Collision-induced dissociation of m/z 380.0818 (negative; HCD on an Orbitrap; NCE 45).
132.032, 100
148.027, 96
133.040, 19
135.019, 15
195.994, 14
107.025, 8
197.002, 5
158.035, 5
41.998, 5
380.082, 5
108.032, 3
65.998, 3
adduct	[M-H]-
formula	C18H15N5O3S
fragments	197.002 C7H5N2O3S-, 133.040 C7H5N2O-, 41.998 CNO-
diagnostic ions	41.998 = cyanate
smiles	O=c1[nH]c2ccc(S(=O)(=O)N3Cc4cnn(-c5ccccc5)c4C3)cc2[nH]1
